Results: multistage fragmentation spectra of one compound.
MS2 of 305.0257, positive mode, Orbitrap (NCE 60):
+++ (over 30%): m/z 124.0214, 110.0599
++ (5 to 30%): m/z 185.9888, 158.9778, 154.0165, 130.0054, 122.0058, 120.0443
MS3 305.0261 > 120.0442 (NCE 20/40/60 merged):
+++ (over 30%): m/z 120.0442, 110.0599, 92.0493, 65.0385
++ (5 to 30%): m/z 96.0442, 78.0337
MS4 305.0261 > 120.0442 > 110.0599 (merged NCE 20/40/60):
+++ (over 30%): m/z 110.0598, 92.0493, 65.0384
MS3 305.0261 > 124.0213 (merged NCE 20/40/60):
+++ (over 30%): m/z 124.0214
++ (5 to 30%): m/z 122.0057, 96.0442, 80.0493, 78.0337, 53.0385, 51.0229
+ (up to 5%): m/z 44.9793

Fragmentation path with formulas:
C13H10ClN4OS+ -(C7H4ClN3O)-> C6H6NS+
Question: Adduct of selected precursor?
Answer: [M+H]+
Question: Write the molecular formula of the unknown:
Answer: C13H9ClN4OS
Question: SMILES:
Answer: O=c1nc(SCc2ccccn2)nc2ccc(Cl)cn12
